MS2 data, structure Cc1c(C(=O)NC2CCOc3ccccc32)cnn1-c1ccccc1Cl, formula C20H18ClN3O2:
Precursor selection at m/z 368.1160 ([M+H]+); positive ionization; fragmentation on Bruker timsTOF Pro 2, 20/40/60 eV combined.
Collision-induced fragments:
**Faint (below 5%)** 130.065, 131.073, 184.064
**Moderate (5-30%)** 105.070, 111.000, 133.065, 193.053, 219.032
**Intense (above 30% of base peak)** 152.027, 236.059, 368.117
CCS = 274.8
